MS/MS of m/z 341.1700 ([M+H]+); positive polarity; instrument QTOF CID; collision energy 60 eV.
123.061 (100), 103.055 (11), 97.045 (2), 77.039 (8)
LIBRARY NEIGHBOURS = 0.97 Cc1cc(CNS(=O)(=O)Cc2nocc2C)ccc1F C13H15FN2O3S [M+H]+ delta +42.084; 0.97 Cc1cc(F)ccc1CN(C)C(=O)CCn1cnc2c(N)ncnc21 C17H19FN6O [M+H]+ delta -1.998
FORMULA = C17H25FN2O2S
FRAGMENTS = 123.061 C8H8F+, 77.039 C6H5+
DIAGNOSTIC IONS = 77.039 = phenyl
SMILES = Cc1cc(CN2CCC(N3CCS(=O)(=O)CC3)CC2)ccc1F
